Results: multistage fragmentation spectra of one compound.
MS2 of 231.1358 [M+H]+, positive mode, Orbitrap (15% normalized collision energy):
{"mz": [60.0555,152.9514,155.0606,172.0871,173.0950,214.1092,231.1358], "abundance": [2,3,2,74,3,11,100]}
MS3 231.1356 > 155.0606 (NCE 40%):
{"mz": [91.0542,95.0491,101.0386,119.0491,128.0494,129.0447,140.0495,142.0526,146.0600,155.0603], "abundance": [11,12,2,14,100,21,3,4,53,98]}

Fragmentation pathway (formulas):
C11H15N6+ -(CH8N4)-> C10H7N2+
{"formula": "C11H14N6", "smiles": "N=C(N)c1cccc2c1CCC2=NN=C(N)N", "name": "Sardomozide"}
